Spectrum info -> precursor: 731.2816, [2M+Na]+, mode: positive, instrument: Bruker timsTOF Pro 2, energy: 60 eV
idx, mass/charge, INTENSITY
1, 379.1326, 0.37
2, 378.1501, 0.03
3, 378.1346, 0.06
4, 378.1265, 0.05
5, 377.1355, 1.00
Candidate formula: C16H23ClN4O3. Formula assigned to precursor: C32H46Cl2N8NaO6+.
